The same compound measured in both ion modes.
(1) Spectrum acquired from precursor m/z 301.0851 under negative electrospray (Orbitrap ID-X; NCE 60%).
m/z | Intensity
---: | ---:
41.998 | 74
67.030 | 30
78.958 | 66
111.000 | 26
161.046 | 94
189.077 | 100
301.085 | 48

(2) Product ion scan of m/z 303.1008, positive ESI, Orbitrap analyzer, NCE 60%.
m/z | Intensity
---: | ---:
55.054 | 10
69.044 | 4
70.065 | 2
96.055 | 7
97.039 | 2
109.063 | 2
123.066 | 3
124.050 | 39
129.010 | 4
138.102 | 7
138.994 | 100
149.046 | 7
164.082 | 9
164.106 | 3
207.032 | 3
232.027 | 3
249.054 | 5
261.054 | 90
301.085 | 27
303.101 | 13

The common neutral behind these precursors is 302.0924 from 301.0851 as [M-H]-, 302.0935 from 303.1008 as [M+H]+.
FORMULA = C15H15ClN4O
FRAGMENTS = from the [M-H]- precursor, 189.077 C9H9N4O-, 161.046 C7H5N4O-, 111.000 C6H4Cl-, 41.998 CNO-
NAME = 3-CHLORO-N-[2-(PYRROLIDIN-1-YL)PYRIMIDIN-5-YL]BENZAMIDE
SMILES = N1(c2ncc(NC(=O)c3cccc(Cl)c3)cn2)CCCC1
